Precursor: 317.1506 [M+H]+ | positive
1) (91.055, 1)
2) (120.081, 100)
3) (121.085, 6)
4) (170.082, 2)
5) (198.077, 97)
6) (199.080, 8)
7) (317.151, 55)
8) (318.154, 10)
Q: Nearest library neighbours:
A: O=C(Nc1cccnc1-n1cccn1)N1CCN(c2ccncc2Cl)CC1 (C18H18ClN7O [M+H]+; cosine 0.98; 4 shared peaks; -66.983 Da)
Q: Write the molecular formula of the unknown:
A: C17H20N2O4
Q: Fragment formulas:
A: 198.077 C9H12NO4+, 120.081 C8H10N+
Q: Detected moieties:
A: carboxylic acid; amide; lactam; benzene ring; pyrrolidine
Q: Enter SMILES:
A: Cc1ccc(N2CC(C(=O)N3CCC(C(=O)O)C3)CC2=O)cc1
Q: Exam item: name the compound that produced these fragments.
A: 1-[1-(4-methylphenyl)-5-oxopyrrolidine-3-carbonyl]pyrrolidine-3-carboxylic acid
Q: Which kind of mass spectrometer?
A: Bruker timsTOF Pro 2
Q: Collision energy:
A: 20 eV
Q: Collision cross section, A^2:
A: 173.5
